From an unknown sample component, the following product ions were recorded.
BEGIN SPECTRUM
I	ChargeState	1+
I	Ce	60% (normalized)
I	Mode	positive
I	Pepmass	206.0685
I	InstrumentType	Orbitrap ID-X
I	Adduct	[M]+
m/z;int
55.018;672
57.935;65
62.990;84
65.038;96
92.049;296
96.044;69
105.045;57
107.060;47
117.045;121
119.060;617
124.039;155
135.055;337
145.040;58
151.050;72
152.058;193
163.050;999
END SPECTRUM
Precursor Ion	C10H10N2O3+
Fragments	163.050 C8H7N2O2+; 152.058 C7H8N2O2+; 151.050 C7H7N2O2+; 135.055 C7H7N2O+; 119.060 C7H7N2+; 117.045 C7H5N2+; 92.049 C6H6N+; 55.018 C3H3O+
Formula	C10H10N2O3
Groups	carboxylic acid, lactam, aniline nitrogen, benzene ring
Smiles	O=C1CCNc2ccc(C(=O)O)cc2N1
